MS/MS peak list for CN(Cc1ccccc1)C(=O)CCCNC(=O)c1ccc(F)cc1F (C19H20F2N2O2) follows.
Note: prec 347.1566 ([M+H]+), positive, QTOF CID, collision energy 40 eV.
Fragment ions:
peak_mz|Abund
141.015|100
91.055|84
190.123|17
113.020|4
122.097|3
